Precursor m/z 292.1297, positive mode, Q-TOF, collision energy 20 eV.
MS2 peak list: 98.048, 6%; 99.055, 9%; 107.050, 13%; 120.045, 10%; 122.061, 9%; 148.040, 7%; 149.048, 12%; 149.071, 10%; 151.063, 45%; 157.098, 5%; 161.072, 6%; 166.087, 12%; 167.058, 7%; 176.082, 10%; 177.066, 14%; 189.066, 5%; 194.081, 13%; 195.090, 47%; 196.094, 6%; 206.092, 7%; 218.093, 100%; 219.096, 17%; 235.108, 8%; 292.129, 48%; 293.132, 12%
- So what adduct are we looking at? [M+H]+
- Neutral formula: C14H17N3O4
- 2D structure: CCOCC(=O)Nc1ccc(OCc2nc(C)no2)cc1
